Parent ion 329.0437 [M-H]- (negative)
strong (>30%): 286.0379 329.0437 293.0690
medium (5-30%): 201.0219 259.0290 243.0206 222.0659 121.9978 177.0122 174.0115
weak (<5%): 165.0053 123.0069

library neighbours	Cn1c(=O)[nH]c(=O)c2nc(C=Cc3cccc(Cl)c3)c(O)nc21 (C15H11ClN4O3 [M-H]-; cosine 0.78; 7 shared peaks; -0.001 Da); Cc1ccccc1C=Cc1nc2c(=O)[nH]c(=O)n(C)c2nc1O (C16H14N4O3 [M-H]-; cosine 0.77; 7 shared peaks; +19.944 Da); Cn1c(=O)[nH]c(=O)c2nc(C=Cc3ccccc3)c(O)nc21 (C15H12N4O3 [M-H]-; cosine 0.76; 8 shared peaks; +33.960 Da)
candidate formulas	C18H9F3O3 (+1.8 ppm), C15H11ClN4O3 (-3.0 ppm), C12H11FN2O8 (+3.1 ppm); 108 CHNOPSFCl formulas within 10 ppm
formula	C15H11ClN4O3
fragments	293.0690 C15H9N4O3-
neutral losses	ClH (hydrogen chloride) to 293.0690
smiles	Cn1c(=O)[nH]c(=O)c2nc(C=Cc3ccccc3Cl)c(O)nc21
instrument	Bruker timsTOF Pro 2
collision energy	40 eV
ccs	177.1
